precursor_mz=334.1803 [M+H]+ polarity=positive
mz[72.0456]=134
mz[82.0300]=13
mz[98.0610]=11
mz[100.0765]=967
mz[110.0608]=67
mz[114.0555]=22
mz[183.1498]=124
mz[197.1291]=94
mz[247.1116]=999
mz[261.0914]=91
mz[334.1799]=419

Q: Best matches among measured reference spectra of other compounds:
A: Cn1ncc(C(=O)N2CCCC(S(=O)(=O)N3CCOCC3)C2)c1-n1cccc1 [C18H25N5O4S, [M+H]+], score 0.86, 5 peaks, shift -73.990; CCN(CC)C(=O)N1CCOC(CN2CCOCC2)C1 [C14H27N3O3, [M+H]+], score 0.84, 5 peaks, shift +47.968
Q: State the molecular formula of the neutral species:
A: C14H27N3O4S
Q: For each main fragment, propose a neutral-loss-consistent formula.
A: 247.1116 C10H19N2O3S+; 100.0765 C5H10NO+; 72.0456 C3H6NO+
Q: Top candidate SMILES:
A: N1(C(=O)N(CC)CC)CCCC(S(=O)(=O)N2CCOCC2)C1
Q: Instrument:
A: Bruker timsTOF Pro 2
Q: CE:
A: 20/40/60 eV combined
Q: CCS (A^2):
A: 174.1
